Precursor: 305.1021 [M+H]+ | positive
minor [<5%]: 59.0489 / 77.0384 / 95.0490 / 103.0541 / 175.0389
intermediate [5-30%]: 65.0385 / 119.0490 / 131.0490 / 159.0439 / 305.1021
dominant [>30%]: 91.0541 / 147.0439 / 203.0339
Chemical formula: C16H16O6. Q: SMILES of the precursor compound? CC(C)(O)C(O)COc1c2ccoc2cc2oc(=O)ccc12. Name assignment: Oxypeucedanin. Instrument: Orbitrap ID-X, MSn scans merged into one pseudo-MS2. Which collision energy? merged NCE 20/30/40/60.
